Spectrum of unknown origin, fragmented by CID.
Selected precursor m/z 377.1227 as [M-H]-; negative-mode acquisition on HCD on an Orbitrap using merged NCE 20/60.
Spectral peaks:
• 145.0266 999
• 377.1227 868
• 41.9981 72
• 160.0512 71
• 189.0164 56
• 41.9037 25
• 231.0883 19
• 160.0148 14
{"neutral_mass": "378.1304", "formula": "C18H17F3N4O2", "rdbe": "11", "smiles": "CCN1CCN(c2ccc(NC(=O)c3ccc(C(F)(F)F)cc3)cn2)C1=O", "name": "N-[6-(3-ethyl-2-oxoimidazolidin-1-yl)pyridin-3-yl]-4-(trifluoromethyl)benzamide"}
